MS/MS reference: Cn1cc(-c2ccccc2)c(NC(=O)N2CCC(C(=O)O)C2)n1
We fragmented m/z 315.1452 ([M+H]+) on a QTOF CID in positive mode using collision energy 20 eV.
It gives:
High (> 30 %)	116.071 [C5H10NO2+],315.146 [C16H19N4O3+]
Mid (5–30 %)	98.060 [C5H8NO+],200.082 [C11H10N3O+]
Low (≤ 5 %)	174.103 [C10H12N3+],192.103
CCS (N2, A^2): 175.6
